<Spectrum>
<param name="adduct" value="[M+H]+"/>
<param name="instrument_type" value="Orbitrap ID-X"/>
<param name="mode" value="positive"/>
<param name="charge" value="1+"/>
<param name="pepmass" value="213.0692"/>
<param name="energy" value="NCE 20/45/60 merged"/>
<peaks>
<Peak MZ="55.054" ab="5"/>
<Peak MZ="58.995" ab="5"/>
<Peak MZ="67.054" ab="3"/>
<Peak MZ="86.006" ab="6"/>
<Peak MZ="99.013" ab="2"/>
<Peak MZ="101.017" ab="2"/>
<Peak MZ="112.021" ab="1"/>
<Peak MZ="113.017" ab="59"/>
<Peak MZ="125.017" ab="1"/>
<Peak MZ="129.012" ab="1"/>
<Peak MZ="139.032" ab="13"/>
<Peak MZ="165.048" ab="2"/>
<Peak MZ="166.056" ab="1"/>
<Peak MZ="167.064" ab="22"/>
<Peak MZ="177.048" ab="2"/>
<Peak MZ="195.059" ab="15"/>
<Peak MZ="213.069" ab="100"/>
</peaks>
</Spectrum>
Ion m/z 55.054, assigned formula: C4H7+. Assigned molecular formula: C9H12N2O2S. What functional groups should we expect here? carboxylic acid; piperidine; thiazole. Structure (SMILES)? O=C(O)C1CCN(c2nccs2)CC1.
